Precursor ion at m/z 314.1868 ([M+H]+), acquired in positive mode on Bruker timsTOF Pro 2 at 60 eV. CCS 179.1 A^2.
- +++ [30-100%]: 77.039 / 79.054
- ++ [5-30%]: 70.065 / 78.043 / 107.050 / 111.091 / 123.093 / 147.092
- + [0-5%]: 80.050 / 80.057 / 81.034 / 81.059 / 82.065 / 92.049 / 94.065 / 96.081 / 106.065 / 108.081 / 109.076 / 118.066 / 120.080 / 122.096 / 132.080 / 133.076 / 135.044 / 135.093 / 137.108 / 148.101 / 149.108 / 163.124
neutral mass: 313.1790
precursor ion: C18H24N3O2+
formula: C18H23N3O2
smiles: Cc1nn(C)c(C)c1C1CCCN1C(=O)C1CC1c1ccco1
